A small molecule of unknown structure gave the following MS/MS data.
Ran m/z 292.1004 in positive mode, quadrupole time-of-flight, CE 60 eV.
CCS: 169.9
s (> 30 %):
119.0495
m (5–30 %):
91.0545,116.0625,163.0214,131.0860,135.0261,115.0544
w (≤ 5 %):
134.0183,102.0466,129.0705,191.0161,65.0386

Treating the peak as [M+H]+ leaves a neutral of 292.1004 - 1.0073 = 291.0931 Da.
Accurate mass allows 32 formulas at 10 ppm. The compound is C15H17NO3S (+0.7 ppm, 8 rings plus double bonds).
Diagnostic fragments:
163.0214 C9H7OS+, loss of C6H11NO2
135.0261 C8H7S+, loss of C7H11NO3
134.0183 C8H6S+, loss of C7H12NO3
Cleavage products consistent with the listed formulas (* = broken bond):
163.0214 *c1ccc(-c2ccc(C)o2)s1
Our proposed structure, Cc1ccc(-c2ccc(C(=O)NCC3(CO)CC3)s2)o1, matches the formula C15H17NO3S.
